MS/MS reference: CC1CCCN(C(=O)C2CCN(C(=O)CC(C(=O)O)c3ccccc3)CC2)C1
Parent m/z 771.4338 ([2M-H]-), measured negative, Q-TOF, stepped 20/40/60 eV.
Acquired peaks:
over 30% at m/z 341.221 [C21H29N2O2-]; 385.214 [C22H29N2O4-].
5 to 30% at m/z 131.048 [C9H7O-]; 175.039 [C10H7O3-]; 242.120 [C15H16NO2-].
up to 5% at m/z 110.059 [C6H8NO-]; 147.084; 167.117 [C9H15N2O-]; 175.043.
